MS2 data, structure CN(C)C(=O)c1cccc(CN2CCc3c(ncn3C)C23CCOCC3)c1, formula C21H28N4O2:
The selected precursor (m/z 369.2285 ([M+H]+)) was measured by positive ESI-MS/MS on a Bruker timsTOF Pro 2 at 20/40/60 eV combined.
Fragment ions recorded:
mz,intensity,formula
369.2293,999,C21H29N4O2+
149.1081,629,C9H13N2+
179.1187,430,C10H15N2O+
119.0498,403,C8H7O+
351.2186,220,C21H27N4O+
161.1080,215,C10H13N2+
162.0935,188,C10H12NO+
91.0549,137,C7H7+
